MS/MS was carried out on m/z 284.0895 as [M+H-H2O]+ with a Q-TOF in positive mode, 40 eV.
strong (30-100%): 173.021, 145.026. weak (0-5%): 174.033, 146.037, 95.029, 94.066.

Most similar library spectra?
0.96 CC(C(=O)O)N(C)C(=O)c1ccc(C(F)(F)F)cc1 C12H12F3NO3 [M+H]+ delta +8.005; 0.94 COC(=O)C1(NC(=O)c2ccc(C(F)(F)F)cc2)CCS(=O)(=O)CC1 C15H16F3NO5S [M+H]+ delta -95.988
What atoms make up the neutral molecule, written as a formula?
C14H14F3NO3
Precursor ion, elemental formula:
C14H13F3NO2+
Note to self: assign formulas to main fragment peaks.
173.021 C8H4F3O+; 145.026 C7H4F3+
How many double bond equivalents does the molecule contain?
7
Compound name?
1-[4-(trifluoromethyl)benzoyl]piperidine-3-carboxylic acid
Translate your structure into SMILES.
O=C(O)C1CCCN(C(=O)c2ccc(C(F)(F)F)cc2)C1
